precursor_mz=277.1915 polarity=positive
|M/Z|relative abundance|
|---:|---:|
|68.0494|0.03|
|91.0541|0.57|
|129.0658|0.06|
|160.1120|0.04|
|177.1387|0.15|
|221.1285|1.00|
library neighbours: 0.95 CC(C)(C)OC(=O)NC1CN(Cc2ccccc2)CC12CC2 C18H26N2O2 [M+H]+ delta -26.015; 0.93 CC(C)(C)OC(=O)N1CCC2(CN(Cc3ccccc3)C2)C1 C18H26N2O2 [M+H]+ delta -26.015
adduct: [M+H]+
neutral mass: 276.1838
candidate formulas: C9H24N8S (-0.9 ppm), C16H24N2O2 (+1.6 ppm), C14H29O3P (-4.4 ppm), C11H25ClN6 (+4.7 ppm); 5 CHNOPSFCl formulas within 5 ppm
formula: C16H24N2O2
smiles: CC(C)(C)OC(=O)NC1CCN(Cc2ccccc2)C1
instrument: Orbitrap ID-X
collision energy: NCE 30%
